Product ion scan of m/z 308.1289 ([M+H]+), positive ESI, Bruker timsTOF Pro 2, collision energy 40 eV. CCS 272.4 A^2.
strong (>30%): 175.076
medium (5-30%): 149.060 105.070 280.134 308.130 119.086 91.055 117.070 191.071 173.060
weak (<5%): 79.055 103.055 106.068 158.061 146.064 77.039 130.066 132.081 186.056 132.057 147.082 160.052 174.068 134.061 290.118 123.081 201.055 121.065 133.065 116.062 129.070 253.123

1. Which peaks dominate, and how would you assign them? 280.134 C18H18NO2+, 175.076 C11H11O2+, 173.060 C11H9O2+, 117.070 C9H9+, 91.055 C7H7+
2. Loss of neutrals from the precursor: CO (carbon monoxide) to 280.134
3. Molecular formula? C19H17NO3
4. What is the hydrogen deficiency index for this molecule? 12
5. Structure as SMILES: Cc1cccc(NC(=O)c2cc(=O)c3c(C)cc(C)cc3o2)c1
6. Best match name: 5,7-dimethyl-N-(3-methylphenyl)-4-oxo-4H-chromene-2-carboxamide
